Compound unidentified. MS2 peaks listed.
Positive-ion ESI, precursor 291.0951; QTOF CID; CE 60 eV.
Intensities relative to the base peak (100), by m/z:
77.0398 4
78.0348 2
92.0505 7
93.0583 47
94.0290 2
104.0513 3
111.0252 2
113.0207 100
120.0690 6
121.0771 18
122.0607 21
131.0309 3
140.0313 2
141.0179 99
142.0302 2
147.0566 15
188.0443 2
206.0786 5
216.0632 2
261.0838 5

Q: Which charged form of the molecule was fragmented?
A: [M+H]+
Q: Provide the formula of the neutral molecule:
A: C15H12F2N2O2
Q: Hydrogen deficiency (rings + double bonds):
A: 10
Q: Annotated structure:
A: O=C(Nc1cnc2c(c1)COCC2)c1ccc(F)c(F)c1
